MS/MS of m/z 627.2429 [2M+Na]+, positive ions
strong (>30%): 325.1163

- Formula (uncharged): C16H18N2O4
- Precursor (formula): C32H36N4NaO8+
- Give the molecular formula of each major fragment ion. 325.1163 C16H18N2NaO4+
- MS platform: Bruker timsTOF Pro 2
- CE: stepped 20/40/60 eV
- Collision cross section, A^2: 245.1
